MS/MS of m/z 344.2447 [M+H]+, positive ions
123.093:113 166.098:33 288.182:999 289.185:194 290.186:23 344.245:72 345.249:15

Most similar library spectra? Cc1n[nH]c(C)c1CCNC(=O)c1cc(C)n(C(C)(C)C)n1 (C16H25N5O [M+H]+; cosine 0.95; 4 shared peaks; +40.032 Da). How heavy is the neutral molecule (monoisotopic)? 343.2372. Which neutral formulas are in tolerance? C19H29N5O (+0.6 ppm), C18H33NO5 (+4.5 ppm), C18H34ClN3O (-4.7 ppm); 12 CHNOPSFCl formulas within 10 ppm. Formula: C19H29N5O. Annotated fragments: 288.182 C15H22N5O+, 166.098 C8H12N3O+, 123.093 C7H11N2+. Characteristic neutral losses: C4H8 (butene) to 288.182. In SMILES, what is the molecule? CN(Cc1ccncc1)C(=O)Nc1cc(C(C)(C)C)nn1C(C)(C)C. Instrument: Bruker timsTOF Pro 2. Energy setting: 20 eV. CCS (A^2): 187.4.
